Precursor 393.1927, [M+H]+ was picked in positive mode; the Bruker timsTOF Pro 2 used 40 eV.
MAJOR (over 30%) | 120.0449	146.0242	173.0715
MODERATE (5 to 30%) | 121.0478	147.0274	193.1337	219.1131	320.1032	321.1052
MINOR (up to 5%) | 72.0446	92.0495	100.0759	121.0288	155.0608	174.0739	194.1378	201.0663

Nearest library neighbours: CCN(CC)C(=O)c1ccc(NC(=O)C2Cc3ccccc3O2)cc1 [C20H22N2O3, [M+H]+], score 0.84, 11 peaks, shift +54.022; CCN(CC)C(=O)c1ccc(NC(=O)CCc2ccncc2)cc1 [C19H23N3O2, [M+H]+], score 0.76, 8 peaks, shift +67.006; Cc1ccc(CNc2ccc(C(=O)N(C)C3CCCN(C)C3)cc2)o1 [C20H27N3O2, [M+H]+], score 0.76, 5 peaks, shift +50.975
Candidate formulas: C22H24N4O3 (+1.5 ppm), C14H29ClN8OS (-4.9 ppm), C22H27ClF2N2 (+6.0 ppm); 92 CHNOPSFCl formulas within 10 ppm
What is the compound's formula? C22H24N4O3
Which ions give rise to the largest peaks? 173.0715 C10H9N2O+, 146.0242 C8H4NO2+, 120.0449 C7H6NO+
Functional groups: amide; benzene ring
Tentative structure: CCN(CC)C(=O)c1ccc(NC(=O)Cc2nn(C)c(=O)c3ccccc23)cc1
